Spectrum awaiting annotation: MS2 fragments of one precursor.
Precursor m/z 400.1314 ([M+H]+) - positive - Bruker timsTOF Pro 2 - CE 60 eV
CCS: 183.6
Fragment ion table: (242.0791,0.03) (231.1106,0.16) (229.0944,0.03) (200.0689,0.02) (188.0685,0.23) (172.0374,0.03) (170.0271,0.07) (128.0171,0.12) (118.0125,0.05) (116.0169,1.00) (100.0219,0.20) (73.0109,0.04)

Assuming [M+H]+, subtracting the adduct gives 400.1314 - 1.0073 = 399.1241 Da for the neutral.
Mass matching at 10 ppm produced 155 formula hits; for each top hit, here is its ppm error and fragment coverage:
C14H22N7O3PS -0.3 ppm, 100%
C12H25N5O6S2 -1.3 ppm, 100%
C18H20F3N3O2S +3.2 ppm, 100%
Candidates C18H20F3N3O2S and C12H25N5O6S2 explain the spectrum equally; C18H20F3N3O2S is correct (+3.2 ppm, RDBE 9).
So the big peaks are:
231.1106 C11H14F3N2+, loss of C7H7NO2S
188.0685 C9H9F3N+, loss of C9H12N2O2S
170.0271 C7H8NO2S+, loss of C11H13F3N2
116.0169 C4H6NOS+, loss of C14H15F3N2O
100.0219 C4H6NS+, loss of C14H15F3N2O2
Give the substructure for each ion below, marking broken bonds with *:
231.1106 *N1CCN(c2cccc(C(F)(F)F)c2)CC1
170.0271 *C(=O)CCn1c(C)csc1=O
116.0169 *n1c(C)csc1=O
Correct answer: Cc1csc(=O)n1CCC(=O)N1CCN(c2cccc(C(F)(F)F)c2)CC1 with formula C18H20F3N3O2S
